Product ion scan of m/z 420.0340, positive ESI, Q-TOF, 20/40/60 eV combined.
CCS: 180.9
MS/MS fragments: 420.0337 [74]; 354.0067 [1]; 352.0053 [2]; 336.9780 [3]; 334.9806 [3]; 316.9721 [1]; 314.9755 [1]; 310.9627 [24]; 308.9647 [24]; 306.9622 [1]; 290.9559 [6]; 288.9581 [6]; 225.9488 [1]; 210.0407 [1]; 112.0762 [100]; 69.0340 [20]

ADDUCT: [M+H]+
FORMULA: C16H14BrF4N3O
GROUPS: amide, aniline nitrogen, benzene ring, pyridine, trifluoromethyl, aryl fluoride, aryl bromide
SMILES: O=C(NCCNc1cc(C(F)(F)F)nc2c(F)cc(Br)cc12)C1CC1
